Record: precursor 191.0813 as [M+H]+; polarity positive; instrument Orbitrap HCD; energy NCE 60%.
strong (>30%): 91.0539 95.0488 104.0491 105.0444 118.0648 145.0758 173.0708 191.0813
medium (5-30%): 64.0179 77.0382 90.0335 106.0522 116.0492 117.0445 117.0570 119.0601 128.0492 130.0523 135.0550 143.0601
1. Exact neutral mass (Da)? 190.0742
2. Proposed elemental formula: C10H10N2O2
3. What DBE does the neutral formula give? 7
4. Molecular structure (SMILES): Cc1cc(C)n2ccc(C(=O)O)c2n1
